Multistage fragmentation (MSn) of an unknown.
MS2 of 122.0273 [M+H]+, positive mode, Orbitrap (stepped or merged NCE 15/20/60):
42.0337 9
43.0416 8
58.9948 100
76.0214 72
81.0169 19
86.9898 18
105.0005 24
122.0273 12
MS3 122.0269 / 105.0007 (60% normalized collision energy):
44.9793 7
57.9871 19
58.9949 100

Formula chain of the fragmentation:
C3H8NO2S+, minus H3N gives C3H5O2S+
Formula: C3H7NO2S
Class: Amino acids, peptides, and analogues
Smiles: NC(CS)C(=O)O
Name: L-cysteine
